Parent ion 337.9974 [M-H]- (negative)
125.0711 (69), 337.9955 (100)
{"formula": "C13H14BrN3OS", "smiles": "C(=O)(CC(C)C)Nc1nc(-c2ccc(Br)cc2)ns1", "instrument": "Orbitrap ID-X", "collision_energy": "20% (normalized)"}
